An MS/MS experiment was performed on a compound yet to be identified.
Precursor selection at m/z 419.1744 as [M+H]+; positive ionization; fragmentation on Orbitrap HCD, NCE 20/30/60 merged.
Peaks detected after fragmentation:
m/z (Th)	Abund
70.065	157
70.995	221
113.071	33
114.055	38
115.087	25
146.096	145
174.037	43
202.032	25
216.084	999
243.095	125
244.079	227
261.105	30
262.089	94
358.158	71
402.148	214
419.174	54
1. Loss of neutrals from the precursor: H3N (ammonia) to 402.148
2. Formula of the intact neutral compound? C20H26N4O4S
3. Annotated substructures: carboxylic acid; amide; urea; benzene ring; thiazole
4. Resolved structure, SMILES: CC(C)c1ccc(-c2nc(CC(=O)NC(CCCNC(N)=O)C(=O)O)cs2)cc1
